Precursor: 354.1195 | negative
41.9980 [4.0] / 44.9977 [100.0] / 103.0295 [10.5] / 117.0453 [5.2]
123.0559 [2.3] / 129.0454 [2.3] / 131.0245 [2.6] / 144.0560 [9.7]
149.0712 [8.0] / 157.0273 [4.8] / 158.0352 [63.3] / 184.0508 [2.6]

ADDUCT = [M+HCOO]-
NEUTRAL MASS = 309.1226
CANDIDATE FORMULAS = C15H19NO6 (+0.2 ppm), C11H16ClN9 (-1.4 ppm), C10H20ClN5O4 (+3.0 ppm), C16H15N5O2 (-4.1 ppm), C16H20FNO2S (+4.6 ppm); 15 CHNOPSFCl formulas within 5 ppm
FORMULA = C16H15N5O2
SMILES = COc1cc(N2CCN(c3ccc(C#N)cn3)CC2=O)ccn1
INSTRUMENT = Orbitrap ID-X
COLLISION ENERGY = 60% (normalized)
